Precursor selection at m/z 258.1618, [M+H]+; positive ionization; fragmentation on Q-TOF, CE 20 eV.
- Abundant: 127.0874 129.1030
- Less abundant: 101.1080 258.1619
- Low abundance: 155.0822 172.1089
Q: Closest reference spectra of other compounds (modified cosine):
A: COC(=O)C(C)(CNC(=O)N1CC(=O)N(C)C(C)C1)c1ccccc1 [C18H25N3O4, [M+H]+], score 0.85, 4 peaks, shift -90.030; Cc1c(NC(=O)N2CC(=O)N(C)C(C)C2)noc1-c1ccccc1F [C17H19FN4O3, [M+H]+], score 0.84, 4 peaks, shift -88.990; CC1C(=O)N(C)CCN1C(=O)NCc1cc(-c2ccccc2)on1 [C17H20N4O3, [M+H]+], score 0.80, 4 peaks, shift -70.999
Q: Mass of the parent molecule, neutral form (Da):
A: 257.1540
Q: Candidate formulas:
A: C13H24NO2P (+0.2 ppm), C14H24ClNO (-0.5 ppm), C12H20FN3O2 (+2.2 ppm), C9H21F2N3O3 (-2.2 ppm); 7 CHNOPSFCl formulas within 10 ppm
Q: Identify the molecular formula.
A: C12H20FN3O2
Q: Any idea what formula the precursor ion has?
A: C12H21FN3O2+
Q: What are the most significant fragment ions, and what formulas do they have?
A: 129.1030 C6H13N2O+, 127.0874 C6H11N2O+, 101.1080 C5H13N2+
Q: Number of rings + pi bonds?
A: 4
Q: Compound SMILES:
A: CCN1CCN(C(=O)NC2CC(C)(F)C2)CC1=O
